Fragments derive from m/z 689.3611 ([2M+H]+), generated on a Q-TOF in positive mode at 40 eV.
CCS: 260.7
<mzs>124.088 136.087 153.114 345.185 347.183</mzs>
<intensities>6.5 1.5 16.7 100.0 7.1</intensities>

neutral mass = 344.1768
formula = C19H25ClN4
fragments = 345.185 C19H26ClN4+; 153.114 C7H13N4+; 124.088 C6H10N3+
rdbe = 9
groups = secondary amine, benzene ring, aryl chloride
smiles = C1CCn2c(nnc2CNC(c2cccc(Cl)c2)C2CCCC2)C1
